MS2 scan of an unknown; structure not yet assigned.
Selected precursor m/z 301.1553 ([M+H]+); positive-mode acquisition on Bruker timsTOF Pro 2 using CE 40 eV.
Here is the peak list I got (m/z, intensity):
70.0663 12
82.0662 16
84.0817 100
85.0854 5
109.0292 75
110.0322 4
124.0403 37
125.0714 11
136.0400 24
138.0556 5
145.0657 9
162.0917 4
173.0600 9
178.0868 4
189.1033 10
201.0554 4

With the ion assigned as [M+H]+, the free molecule has mass 301.1553 - 1.0073 = 300.1480.
Mass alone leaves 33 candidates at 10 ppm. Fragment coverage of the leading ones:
C17H20N2O3 +2.1 ppm, 94%
C12H21ClN6O +5.0 ppm, 88%
C11H21N6O2P +5.5 ppm, 94%
C10H17FN8O2 +7.2 ppm, 92%
Equal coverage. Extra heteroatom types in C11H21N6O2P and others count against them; C17H20N2O3 stands (+2.1 ppm, RDBE 9).
Assigned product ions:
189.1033 C11H13N2O+, loss of C6H8O2
173.0600 C11H9O2+, loss of C6H12N2O
136.0400 C7H6NO2+, loss of C10H15NO
125.0714 C6H9N2O+, loss of C11H12O2
124.0403 C6H6NO2+, loss of C11H15NO
109.0292 C6H5O2+, loss of C11H16N2O
84.0817 C5H10N+, loss of C12H11NO3
82.0662 C5H8N+, loss of C12H13NO3
70.0663 C4H8N+, loss of C13H13NO3; pyrrolinium (proline/pyrrolidine immonium)
Candidate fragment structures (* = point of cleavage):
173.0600 *c1occc1COc1ccccc1
136.0400 *CNC(=O)c1occc1C*
125.0714 *C(=O)NCC1CCCN1
109.0292 *Cc1ccoc1C(*)=O
Candidate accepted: O=C(NCC1CCCN1)c1occc1COc1ccccc1, C17H20N2O3.
Stereo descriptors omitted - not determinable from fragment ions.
